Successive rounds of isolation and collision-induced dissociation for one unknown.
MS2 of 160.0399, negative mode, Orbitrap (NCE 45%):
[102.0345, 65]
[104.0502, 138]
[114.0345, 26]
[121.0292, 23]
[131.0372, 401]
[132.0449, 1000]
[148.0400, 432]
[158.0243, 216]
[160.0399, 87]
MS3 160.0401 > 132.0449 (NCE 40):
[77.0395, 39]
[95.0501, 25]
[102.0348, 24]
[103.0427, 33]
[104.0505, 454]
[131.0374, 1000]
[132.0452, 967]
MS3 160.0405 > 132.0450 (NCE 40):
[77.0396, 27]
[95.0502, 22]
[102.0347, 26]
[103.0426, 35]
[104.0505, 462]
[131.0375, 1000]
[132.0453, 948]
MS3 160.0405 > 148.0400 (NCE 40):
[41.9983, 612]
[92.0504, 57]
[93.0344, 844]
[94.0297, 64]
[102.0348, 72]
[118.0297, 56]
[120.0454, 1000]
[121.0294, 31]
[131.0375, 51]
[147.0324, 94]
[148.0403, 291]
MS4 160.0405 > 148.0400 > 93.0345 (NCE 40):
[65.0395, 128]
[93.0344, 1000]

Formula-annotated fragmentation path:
C9H6NO2- -(CO)-> C8H6NO-
C9H6NO2- -(CO)-> C8H6NO-
C9H6NO2- -(C)-> C8H6NO2- -(C2HNO)-> C6H5O-
Question: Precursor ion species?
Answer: [M-H]-
Question: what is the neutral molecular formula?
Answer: C9H7NO2
Question: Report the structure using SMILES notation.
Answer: O=Cc1c[nH]c2cccc(O)c12
Question: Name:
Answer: 4-hydroxy-1H-indole-3-carbaldehyde
Question: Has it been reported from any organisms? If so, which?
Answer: Arabidopsis thaliana
